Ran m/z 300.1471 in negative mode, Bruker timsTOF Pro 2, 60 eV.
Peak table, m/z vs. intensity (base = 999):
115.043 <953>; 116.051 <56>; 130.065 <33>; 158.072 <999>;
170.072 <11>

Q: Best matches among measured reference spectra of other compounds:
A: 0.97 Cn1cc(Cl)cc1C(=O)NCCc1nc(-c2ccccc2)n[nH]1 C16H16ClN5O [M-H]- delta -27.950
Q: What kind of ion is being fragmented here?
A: [M-H]-
Q: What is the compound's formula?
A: C15H19N5O2
Q: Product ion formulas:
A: 158.072 C9H8N3-
Q: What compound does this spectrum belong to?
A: N-[2-(3-phenyl-1H-1,2,4-triazol-5-yl)ethyl]morpholine-4-carboxamide
Q: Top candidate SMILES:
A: n1[nH]c(CCNC(=O)N2CCOCC2)nc1-c1ccccc1
